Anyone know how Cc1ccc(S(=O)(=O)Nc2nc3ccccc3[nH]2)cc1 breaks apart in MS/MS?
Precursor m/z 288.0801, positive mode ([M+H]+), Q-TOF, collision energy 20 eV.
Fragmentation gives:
# >30%
133.0640,288.0807 [C14H14N3O2S+]
# 5-30%
91.0547 [C7H7+],155.0167 [C7H7O2S+]
